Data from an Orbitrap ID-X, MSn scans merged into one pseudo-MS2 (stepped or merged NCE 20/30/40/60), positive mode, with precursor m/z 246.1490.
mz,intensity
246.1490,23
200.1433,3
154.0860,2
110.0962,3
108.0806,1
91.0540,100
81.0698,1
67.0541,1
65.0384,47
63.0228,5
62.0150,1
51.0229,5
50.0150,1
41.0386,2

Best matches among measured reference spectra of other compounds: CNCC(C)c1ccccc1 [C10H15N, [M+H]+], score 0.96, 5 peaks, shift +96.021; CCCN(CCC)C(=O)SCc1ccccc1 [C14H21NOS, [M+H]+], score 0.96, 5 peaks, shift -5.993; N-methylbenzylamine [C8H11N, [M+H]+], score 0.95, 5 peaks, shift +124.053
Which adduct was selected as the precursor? [M+H]+
What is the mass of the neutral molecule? 245.1416
Which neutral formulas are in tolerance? C15H19NO2 (+0.6 ppm), C12H20FNO3 (-4.1 ppm), C10H20ClN5 (+4.1 ppm); 4 CHNOPSFCl formulas within 5 ppm
Formula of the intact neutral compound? C15H19NO2
Which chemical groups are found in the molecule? ester; secondary amine; benzene ring; pyrrolidine
SMILES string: C1CC2CC(C(=O)OCc3ccccc3)NC2C1
